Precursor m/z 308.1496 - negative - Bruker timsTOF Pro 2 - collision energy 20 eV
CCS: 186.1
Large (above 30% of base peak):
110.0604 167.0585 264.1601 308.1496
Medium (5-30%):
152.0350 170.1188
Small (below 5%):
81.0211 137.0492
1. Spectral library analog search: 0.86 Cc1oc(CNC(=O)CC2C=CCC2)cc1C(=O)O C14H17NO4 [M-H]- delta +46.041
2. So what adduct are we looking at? [M-H]-
3. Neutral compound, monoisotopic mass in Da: 309.1576
4. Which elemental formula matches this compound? C16H23NO5
5. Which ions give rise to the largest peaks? 264.1601 C15H22NO3-, 170.1188 C9H16NO2-, 167.0585 C8H9NO3-, 152.0350 C7H6NO3-, 110.0604 C6H8NO-
6. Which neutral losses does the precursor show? CO2 (carbon dioxide) to 264.1601
7. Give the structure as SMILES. Cc1oc(CNC(=O)COC2CCCC(C)C2)cc1C(=O)O
